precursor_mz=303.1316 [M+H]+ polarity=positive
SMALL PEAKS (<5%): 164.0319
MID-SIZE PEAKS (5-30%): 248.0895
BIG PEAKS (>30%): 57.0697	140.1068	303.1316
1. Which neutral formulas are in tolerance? C14H17F3N2O2 (+0.4 ppm), C9H23FN4O2S2 (-1.1 ppm), C9H15FN8O3 (-2.6 ppm), C17H19FN2S (-3.2 ppm), C11H19ClN6O2 (-4.9 ppm); 20 CHNOPSFCl formulas within 5 ppm
2. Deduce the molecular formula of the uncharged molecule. C14H17F3N2O2
3. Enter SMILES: CC(C)(C)C(=O)N1CC(Oc2ccnc(C(F)(F)F)c2)C1
4. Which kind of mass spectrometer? Orbitrap ID-X
5. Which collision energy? NCE 20
